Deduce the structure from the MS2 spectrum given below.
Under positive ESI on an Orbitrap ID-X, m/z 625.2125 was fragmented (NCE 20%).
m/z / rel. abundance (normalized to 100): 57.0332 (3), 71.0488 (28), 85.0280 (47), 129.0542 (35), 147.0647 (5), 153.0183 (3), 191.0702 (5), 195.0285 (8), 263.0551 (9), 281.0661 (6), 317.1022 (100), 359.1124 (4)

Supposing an [M+H]+ ion, M works out to 625.2125 - 1.0073 = 624.2052 Da.
Accurate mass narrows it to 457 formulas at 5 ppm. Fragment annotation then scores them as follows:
C23H29FN10O10 0.0 ppm, 100%
C29H35F3N4O4S2 +0.1 ppm, 100%
C31H33FN4O7S -0.3 ppm, 100%
C29H36O15 -0.3 ppm, 100%
Tied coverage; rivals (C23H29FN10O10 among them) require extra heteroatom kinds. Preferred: C29H36O15, -0.3 ppm, RDBE 12.
Fragment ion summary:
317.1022 C17H17O6+, loss of C12H20O9
263.0551 C13H11O6+, loss of C16H26O9
129.0542 C6H9O3+, loss of C23H28O12
85.0280 C4H5O2+, loss of C25H32O13
71.0488 C4H7O+, loss of C25H30O14
Which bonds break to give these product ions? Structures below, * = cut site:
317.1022 *Oc1cc(O)c(C(=O)C=Cc2ccc(OC)c(O)c2)c(OC)c1
85.0280 *C(C)C(O)C(*)O
Conclusion: Hesperidin methylchalcone, C29H36O15, COc1ccc(C=CC(=O)c2c(O)cc(OC3OC(COC4OC(C)C(O)C(O)C4O)C(O)C(O)C3O)cc2OC)cc1O.
